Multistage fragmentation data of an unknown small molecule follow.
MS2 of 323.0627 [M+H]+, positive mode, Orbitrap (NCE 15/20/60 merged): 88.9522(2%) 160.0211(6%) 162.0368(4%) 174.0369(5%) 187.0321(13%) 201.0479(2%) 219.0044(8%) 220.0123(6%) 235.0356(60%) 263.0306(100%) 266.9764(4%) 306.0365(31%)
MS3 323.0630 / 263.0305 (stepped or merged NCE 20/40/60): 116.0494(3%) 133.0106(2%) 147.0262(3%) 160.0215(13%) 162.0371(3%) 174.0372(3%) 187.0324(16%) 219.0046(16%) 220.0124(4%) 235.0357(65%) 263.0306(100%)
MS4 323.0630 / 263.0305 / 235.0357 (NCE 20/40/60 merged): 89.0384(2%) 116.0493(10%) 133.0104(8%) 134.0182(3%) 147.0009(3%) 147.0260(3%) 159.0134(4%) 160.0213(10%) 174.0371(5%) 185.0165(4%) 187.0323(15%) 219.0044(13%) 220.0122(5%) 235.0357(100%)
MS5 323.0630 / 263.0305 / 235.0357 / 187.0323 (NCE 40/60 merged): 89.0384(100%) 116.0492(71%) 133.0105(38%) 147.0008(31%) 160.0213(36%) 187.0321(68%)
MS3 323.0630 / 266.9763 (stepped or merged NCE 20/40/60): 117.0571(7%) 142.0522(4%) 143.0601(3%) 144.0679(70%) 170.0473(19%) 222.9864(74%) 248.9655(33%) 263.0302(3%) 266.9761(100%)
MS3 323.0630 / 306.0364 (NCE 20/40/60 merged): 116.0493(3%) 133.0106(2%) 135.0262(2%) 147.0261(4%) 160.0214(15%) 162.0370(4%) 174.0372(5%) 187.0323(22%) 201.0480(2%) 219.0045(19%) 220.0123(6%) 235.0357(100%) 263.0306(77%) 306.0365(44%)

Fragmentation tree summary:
C13H15N4O2S2+, minus CH4N2O gives C12H11N2OS2+, minus CO gives C11H11N2S2+, minus CH4S gives C10H7N2S+
C13H15N4O2S2+, minus H3N gives C13H12N3O2S2+
What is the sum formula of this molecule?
C13H14N4O2S2
Best-matching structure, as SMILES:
NC(=O)NC(=O)CSc1ncnc2sc3c(c12)CCCC3
